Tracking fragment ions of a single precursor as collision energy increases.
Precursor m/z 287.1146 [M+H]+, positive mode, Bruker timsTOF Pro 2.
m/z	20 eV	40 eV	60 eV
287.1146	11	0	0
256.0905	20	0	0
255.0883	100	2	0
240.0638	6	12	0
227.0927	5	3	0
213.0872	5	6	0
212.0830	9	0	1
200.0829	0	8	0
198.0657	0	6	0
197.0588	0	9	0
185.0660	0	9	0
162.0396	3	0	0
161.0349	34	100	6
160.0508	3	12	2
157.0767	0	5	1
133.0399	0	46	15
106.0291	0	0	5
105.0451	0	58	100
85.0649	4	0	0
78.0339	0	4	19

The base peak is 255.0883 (C13H11N4O2+) when the collision energy is low and 105.0451 (C6H5N2+) when it is high.
1. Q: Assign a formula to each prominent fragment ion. 255.0883 C13H11N4O2+, 133.0399 C7H5N2O+, 105.0451 C6H5N2+
2. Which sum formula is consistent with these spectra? C14H14N4O3
3. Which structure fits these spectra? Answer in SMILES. COCC1(c2noc(-c3cccc4[nH]c(=O)[nH]c34)n2)CC1
